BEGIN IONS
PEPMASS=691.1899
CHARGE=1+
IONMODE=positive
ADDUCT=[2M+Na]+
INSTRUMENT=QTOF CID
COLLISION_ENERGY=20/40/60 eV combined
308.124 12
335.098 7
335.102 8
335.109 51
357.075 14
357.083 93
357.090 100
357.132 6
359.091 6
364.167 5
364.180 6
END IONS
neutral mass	334.0987
formula	C16H18N2O4S
